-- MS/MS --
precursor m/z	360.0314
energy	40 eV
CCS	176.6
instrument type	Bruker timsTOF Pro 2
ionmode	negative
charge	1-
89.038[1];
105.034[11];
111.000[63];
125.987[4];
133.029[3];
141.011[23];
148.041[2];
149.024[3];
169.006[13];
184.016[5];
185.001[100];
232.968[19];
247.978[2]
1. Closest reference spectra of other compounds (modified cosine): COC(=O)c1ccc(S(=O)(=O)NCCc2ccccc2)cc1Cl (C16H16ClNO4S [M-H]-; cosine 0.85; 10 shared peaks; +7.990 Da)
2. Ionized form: [M-H]-
3. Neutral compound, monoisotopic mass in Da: 361.0387
4. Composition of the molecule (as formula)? C14H16ClNO6S
5. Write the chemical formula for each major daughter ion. 232.968 C8H6ClO4S-; 141.011 C7H6ClO-; 111.000 C6H4Cl-
6. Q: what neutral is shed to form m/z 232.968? C6H9NO2
7. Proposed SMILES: COC(=O)c1ccc(S(=O)(=O)N2CCCC2(C)C(=O)O)cc1Cl
